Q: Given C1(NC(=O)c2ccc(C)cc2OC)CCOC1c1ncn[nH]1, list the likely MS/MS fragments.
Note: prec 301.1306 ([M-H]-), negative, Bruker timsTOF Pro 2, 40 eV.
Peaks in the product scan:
96.0200 30 C3H2N3O-
96.0569 33 C4H6N3-
106.0416 46 C5H4N3-
107.0482 95
132.0453 38 C8H6NO-
150.0555 34 C8H8NO2-
179.0574 100 C7H7N4O2-
301.1314 28 C15H17N4O3-
